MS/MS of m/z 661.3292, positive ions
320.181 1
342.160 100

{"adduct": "[2M+Na]+", "formula": "C17H22FN3O2", "instrument": "Bruker timsTOF Pro 2", "collision_energy": "20 eV", "ccs": "247.6"}
